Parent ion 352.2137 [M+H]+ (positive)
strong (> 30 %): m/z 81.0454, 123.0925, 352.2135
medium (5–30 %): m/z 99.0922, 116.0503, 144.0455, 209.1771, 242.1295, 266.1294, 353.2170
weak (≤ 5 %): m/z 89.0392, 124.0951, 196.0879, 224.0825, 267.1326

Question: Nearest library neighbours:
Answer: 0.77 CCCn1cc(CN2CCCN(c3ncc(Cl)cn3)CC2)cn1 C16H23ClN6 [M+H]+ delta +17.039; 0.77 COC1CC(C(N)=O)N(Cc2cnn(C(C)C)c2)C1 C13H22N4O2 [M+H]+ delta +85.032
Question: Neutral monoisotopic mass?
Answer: 351.2059
Question: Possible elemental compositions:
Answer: C12H27ClFN9 (+0.6 ppm), C20H25N5O (+1.5 ppm), C12H29N7O3S (+3.3 ppm), C15H25F4N5 (+5.2 ppm), C19H29NO5 (+5.3 ppm); 24 CHNOPSFCl formulas within 10 ppm
Question: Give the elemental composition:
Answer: C20H25N5O
Question: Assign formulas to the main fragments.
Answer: 144.0455 C9H6NO+, 123.0925 C7H11N2+, 81.0454 C4H5N2+
Question: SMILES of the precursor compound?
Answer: CC(C)n1ccnc1CN1CCN(C(=O)c2cc3ccccc3[nH]2)CC1
Question: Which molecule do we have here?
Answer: 2-(4-{[1-(propan-2-yl)-1H-imidazol-2-yl]methyl}piperazine-1-carbonyl)-1H-indole
Question: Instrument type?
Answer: Bruker timsTOF Pro 2
Question: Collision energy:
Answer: stepped 20/40/60 eV
Question: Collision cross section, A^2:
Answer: 190.0
